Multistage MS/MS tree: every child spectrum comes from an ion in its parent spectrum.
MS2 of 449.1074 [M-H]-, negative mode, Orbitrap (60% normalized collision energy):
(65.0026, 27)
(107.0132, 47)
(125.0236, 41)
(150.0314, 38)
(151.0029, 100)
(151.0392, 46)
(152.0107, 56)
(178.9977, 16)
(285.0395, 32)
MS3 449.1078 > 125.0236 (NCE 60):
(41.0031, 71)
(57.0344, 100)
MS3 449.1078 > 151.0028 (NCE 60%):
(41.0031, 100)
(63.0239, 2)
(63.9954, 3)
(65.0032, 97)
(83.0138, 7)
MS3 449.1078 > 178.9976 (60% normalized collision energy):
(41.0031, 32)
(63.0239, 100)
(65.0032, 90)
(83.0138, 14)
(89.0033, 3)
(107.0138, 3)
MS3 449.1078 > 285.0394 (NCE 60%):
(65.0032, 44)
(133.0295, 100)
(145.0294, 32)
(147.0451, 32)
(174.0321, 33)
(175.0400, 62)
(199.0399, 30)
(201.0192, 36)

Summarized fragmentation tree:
C21H21O11- -(C15H16O8)-> C6H5O3-
C21H21O11- -(C14H18O7)-> C7H3O4-
C21H21O11- -(C13H18O6)-> C8H3O5-
C21H21O11- -(C6H12O5)-> C15H9O6-
Q: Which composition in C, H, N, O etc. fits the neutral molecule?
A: C21H22O11
Q: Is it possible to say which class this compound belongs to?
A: Phenylpropanoids and polyketides > Flavonoids > Flavonoid glycosides
Q: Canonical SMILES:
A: C1(=O)c2c(O)cc(O)cc2OC(c2ccc(O)c(O)c2)C1OC1OC(C)C(O)C(O)C1O
